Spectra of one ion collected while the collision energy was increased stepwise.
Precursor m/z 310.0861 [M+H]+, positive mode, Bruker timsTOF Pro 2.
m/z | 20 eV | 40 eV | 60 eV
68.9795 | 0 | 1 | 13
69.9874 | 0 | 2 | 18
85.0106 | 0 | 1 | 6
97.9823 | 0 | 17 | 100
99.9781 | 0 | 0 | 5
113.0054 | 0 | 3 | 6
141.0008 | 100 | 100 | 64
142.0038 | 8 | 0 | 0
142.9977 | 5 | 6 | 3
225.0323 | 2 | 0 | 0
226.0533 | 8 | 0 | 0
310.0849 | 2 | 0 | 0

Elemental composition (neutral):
C13H15N3O4S
Structure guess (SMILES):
COc1csc(C(=O)N2CCOCC2c2nnc(C)o2)c1
